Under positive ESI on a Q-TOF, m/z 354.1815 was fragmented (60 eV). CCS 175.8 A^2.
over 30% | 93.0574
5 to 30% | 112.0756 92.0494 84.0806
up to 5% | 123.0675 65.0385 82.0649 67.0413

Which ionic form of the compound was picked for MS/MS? [M+H]+. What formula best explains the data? C20H23N3O3. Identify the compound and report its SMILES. n1cccc(COc2ccc(NC(=O)C3CCCC(=O)N3C)c(C)c2)c1.
